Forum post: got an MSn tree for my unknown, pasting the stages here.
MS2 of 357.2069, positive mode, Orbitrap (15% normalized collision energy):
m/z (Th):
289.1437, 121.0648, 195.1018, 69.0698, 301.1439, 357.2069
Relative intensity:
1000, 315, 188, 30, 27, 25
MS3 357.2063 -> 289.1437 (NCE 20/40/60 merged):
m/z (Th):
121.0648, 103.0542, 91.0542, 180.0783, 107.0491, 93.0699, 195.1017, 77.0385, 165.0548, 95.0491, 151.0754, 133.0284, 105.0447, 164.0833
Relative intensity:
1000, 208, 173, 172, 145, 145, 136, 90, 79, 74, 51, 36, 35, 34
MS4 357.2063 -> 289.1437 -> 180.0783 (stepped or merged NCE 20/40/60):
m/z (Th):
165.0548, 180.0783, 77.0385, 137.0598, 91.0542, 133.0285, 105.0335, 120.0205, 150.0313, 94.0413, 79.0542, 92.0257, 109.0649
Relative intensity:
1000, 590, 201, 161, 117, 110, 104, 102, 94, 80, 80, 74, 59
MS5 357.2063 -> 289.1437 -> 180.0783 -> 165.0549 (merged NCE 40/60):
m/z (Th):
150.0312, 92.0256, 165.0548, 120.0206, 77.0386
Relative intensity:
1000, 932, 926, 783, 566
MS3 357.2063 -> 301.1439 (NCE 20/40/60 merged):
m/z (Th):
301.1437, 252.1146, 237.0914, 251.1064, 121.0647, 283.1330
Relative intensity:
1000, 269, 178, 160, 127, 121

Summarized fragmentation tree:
C22H29O4+ -(C5H8)-> C17H21O4+ -(C7H9O)-> C10H12O3+ -(CH3)-> C9H9O3+
C22H29O4+ -(C4H8)-> C18H21O4+
{"adduct": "[M+H]+", "formula": "C22H28O4", "smiles": "c1cc(OCC=C(C)C)ccc1CCc1cc(OC)c(OC)c(OC)c1"}
